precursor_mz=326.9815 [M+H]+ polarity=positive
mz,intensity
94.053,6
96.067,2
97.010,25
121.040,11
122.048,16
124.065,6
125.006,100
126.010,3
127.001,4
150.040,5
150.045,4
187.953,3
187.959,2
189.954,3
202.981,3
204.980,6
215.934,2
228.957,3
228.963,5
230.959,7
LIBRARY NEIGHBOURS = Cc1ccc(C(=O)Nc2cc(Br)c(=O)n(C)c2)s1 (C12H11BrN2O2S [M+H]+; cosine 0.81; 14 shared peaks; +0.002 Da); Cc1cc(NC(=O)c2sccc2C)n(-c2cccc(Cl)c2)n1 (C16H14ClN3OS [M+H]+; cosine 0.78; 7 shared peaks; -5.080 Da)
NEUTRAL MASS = 325.9725
FORMULA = C12H11BrN2O2S
FRAGMENTS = 125.006 C6H5OS+; 122.048 C6H6N2O+; 121.040 C6H5N2O+; 97.010 C5H5S+; 94.053 C5H6N2+
RDBE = 8
SMILES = Cc1ccsc1C(=O)Nc1cc(Br)c(=O)n(C)c1
INSTRUMENT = Bruker timsTOF Pro 2
COLLISION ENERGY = 60 eV
CCS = 163.9
